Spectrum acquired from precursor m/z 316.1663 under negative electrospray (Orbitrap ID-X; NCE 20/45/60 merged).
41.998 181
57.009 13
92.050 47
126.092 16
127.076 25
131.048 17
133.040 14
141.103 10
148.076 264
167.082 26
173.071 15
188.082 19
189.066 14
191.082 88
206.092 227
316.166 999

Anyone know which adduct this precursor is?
[M-H]-
Predicted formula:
C17H23N3O3
Are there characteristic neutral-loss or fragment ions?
41.998 = cyanate
What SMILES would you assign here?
CCC(=O)Nc1ccc(C(=O)NNC(=O)C2CCCCC2)cc1
